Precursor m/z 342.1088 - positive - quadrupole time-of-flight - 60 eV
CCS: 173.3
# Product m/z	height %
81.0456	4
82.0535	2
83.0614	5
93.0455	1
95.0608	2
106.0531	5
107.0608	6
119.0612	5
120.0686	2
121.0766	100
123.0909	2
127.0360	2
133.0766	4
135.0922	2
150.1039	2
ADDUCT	[M+H]+
FORMULA	C15H17F2N3O2S
NAME	2,4-difluoro-N-({5H,6H,7H,8H-imidazo[1,2-a]pyridin-7-yl}methyl)-5-methylbenzene-1-sulfonamide
SMILES	Cc1cc(S(=O)(=O)NCC2CCn3ccnc3C2)c(F)cc1F
